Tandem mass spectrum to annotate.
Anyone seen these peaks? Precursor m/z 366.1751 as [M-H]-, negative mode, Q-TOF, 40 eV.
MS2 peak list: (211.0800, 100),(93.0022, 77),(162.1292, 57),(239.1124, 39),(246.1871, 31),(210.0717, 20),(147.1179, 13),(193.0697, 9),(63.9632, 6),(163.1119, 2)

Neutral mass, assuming [M-H]-: 366.1751 + 1.0073 = 367.1824 Da.
Formula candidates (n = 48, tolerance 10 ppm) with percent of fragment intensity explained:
C19H29NO4S +1.8 ppm, 100%
C14H30ClN5O2S +4.1 ppm, 97%
C13H30N5O3PS +4.6 ppm, 100%
C12H26FN7O3S +6.0 ppm, 100%
Tied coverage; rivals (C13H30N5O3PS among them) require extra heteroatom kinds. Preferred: C19H29NO4S, +1.8 ppm, RDBE 6.
Fragment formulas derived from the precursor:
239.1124 C13H19O2S-, loss of C6H9NO2
211.0800 C11H15O2S-, loss of C8H13NO2
210.0717 C11H14O2S-, loss of C8H14NO2
193.0697 C11H13OS-, loss of C8H15NO3
147.1179 C11H15-, loss of C8H13NO4S
93.0022 C2H5O2S-, loss of C17H23NO2
63.9632 O2S-, loss of C19H28NO2
Substructure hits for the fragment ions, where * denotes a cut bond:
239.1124 *C(C)S(=O)(=O)c1cc(C(C)(C)C)ccc1C
211.0800 *S(=O)(=O)c1cc(C(C)(C)C)ccc1C
210.0717 *S(=O)(=O)c1cc(C(C)(C)C)ccc1C
147.1179 *c1cc(C(C)(C)C)ccc1C
Spectrum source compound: Cc1ccc(C(C)(C)C)cc1S(=O)(=O)C(C)C(=O)NCC1CCCO1, C19H29NO4S.
